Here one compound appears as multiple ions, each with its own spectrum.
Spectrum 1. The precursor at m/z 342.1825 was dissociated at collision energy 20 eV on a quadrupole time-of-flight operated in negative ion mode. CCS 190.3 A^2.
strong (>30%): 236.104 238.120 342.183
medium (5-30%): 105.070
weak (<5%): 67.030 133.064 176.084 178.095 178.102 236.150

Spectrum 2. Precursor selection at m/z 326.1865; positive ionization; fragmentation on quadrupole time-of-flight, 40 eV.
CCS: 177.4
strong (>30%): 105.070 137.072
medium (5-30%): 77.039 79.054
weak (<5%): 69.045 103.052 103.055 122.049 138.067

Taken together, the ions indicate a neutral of 343.1898 from 342.1825 as [M-H]-, 343.1898 from 326.1865 as [M+H-H2O]+.
1. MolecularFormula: C19H25N3O3
2. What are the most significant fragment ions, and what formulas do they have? from the [M+H-H2O]+ precursor, 137.072 C7H9N2O+, 105.070 C8H9+, 103.055 C8H7+, 79.054 C6H7+, 77.039 C6H5+
3. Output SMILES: Cc1ccccc1COCC(=O)NC1CC(Cn2cccn2)CC1O
4. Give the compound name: rac-N-[(1R,2R)-2-hydroxy-4-[(1H-pyrazol-1-yl)methyl]cyclopentyl]-2-[(2-methylphenyl)methoxy]acetamide
